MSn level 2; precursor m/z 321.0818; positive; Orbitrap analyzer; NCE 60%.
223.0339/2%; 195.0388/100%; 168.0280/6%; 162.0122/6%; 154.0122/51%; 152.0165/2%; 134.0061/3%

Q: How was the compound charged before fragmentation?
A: [M+H]+
Q: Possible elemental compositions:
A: C14H13FN4O2S (+0.6 ppm), C12H15F2N2O4P (+2.4 ppm), C11H14F2N4O3S (-2.9 ppm), C12H18FN2O3PS (-4.5 ppm); 36 CHNOPSFCl formulas within 5 ppm
Q: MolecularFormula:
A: C14H13FN4O2S
Q: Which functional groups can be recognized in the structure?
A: amide, benzene ring, thiazole, aryl fluoride
Q: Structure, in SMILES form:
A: Cc1cc(NC(=O)CN(C)c2nc3c(F)cccc3s2)no1
